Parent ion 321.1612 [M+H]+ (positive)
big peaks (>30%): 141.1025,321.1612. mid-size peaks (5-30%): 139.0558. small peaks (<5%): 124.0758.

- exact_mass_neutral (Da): 320.1536
- Molecular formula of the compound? C17H21FN2O3
- Which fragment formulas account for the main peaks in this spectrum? 141.1025 C7H13N2O+; 139.0558 C8H8FO+
- Resolved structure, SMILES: COc1ccc(CCC(=O)N2CCCC3C(=O)NCC32)cc1F
- Instrument: Bruker timsTOF Pro 2
- Which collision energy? 20 eV
- CCS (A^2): 162.0
